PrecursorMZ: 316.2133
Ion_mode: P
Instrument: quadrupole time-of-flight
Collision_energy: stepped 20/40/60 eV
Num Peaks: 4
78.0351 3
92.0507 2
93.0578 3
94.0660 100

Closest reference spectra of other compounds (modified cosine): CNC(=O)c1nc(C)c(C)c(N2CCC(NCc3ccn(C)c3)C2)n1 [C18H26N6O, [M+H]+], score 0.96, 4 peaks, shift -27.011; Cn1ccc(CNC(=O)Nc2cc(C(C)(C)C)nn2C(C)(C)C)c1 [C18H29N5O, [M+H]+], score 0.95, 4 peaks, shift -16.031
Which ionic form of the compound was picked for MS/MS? [M+H]+
What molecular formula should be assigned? C17H25N5O
Which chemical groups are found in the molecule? lactam, secondary amine, imidazole
Inferred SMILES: CN1C(=O)CCC(CNCc2ccn(C)c2)C1c1nccn1C
